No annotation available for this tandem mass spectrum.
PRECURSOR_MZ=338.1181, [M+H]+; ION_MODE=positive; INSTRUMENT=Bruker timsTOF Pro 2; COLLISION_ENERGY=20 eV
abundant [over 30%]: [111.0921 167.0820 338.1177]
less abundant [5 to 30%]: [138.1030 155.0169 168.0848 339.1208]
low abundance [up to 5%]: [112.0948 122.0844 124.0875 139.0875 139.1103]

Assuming [M+H]+, subtracting the adduct gives 338.1181 - 1.0073 = 337.1108 Da for the neutral.
Against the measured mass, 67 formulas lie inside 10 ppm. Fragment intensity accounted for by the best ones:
C12H20FN3O5S +0.2 ppm, 87%
C10H14F3N7O3 -0.6 ppm, 87%
C13H13F2N7O2 +2.8 ppm, 87%
C15H19N3O4S +3.5 ppm, 87%
C11H19N3O9 -3.9 ppm, 87%
Fragments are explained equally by C15H19N3O4S and C11H19N3O9; identified formula C15H19N3O4S (+3.5 ppm, RDBE 8).
Main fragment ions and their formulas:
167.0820 C8H11N2O2+, loss of C7H9NO2S
155.0169 C7H7O2S+, loss of C8H13N3O2
138.1030 C7H12N3+, loss of C8H8O4S
124.0875 C6H10N3+, loss of C9H10O4S
111.0921 C6H11N2+, loss of C9H9NO4S
Which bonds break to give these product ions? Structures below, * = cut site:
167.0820 *C(C(=O)O)c1c(C)nn(C)c1C
155.0169 *S(=O)(=O)c1ccc(C)cc1
138.1030 *NC(*)c1c(C)nn(C)c1C
111.0921 *c1c(C)nn(C)c1C
Result: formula C15H19N3O4S, SMILES Cc1ccc(S(=O)(=O)NC(C(=O)O)c2c(C)nn(C)c2C)cc1
